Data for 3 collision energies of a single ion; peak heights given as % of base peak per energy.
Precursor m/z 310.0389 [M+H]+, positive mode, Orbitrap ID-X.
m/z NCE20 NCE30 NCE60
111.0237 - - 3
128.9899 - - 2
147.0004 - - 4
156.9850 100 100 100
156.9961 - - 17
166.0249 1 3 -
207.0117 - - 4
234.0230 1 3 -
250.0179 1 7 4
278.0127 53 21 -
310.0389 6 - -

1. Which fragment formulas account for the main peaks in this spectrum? 278.0127 C12H6ClFN3O2+, 156.9850 C7H3ClFO+
2. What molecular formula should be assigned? C13H9ClFN3O3
3. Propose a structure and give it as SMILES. COC(=O)c1nccnc1NC(=O)c1cc(Cl)ccc1F
